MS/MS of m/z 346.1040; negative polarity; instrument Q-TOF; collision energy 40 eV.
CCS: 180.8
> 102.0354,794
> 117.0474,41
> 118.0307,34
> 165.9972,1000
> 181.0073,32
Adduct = [M-H]-
Formula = C17H18FN3O2S
Fragments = 181.0073 C7H5N2O2S-; 165.9972 C7H4NO2S-; 102.0354 C7H4N-
Rdbe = 10
Groups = tertiary amine, nitrile, sulfonamide, benzene ring, aryl fluoride
Smiles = CN(C)C(CNS(=O)(=O)c1cccc(C#N)c1)c1cccc(F)c1
